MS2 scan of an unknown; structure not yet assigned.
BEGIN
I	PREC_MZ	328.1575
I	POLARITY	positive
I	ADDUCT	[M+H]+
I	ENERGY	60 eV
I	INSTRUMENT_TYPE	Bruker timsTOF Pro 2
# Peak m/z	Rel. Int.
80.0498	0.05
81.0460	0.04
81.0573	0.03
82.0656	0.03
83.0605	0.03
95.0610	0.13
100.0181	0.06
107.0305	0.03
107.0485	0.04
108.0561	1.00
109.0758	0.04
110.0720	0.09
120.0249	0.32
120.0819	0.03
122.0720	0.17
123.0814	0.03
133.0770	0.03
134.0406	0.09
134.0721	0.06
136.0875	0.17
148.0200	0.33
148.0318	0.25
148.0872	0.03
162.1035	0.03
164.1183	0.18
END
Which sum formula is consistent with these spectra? C17H18FN5O. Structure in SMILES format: Cn1cc(N2CCCC(NC(=O)c3ccc(F)c(C#N)c3)C2)cn1.
